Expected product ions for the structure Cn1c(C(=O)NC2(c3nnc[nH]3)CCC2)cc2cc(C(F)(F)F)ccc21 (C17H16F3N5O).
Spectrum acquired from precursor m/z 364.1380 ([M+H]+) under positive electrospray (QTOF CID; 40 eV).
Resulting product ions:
DOMINANT: 122.0718 [C6H8N3+] 226.0480 [C11H7F3NO+] | INTERMEDIATE: 78.0343 [C5H4N+] 95.0611 107.0483 157.0267 198.0532 [C10H7F3N+] | MINOR: 82.0402 [C3H4N3+] 120.0564 200.0680 [C10H9F3N+]
CCS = 189.2
